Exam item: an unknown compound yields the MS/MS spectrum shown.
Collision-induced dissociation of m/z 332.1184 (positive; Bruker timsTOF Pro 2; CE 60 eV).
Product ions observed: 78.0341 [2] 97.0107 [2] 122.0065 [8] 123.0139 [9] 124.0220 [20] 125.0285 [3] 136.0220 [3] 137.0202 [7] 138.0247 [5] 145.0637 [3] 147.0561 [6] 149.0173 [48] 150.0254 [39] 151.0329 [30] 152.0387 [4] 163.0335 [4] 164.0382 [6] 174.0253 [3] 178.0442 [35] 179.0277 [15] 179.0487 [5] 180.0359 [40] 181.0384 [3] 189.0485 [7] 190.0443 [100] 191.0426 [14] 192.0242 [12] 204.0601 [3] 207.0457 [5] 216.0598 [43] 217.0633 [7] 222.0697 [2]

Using [M+H]+, the arithmetic 332.1184 - 1.0073 gives 331.1111 Da for M.
Filtering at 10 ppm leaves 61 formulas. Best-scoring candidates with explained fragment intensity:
C12H18FN5O3S -1.0 ppm, 90%
C15H17N5O2S +2.5 ppm, 94%
C10H18ClN9S +5.1 ppm, 88%
Formula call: C15H17N5O2S | +2.5 ppm | RDBE 10
Candidate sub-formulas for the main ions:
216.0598 C11H10N3S+, loss of C4H8N2O2
190.0443 C9H8N3S+, loss of C6H10N2O2
189.0485 C10H9N2S+, loss of C5H9N3O2
178.0442 C8H8N3S+, loss of C7H10N2O2
163.0335 C8H7N2S+, loss of C7H11N3O2
151.0329 C7H7N2S+, loss of C8H11N3O2
150.0254 C7H6N2S+, loss of C8H12N3O2
149.0173 C7H5N2S+, loss of C8H13N3O2
147.0561 C8H7N2O+, loss of C7H11N3OS
The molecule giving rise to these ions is COC1CC(c2nnc(C)o2)N(c2ncnc3sc(C)cc23)C1 (C15H17N5O2S).
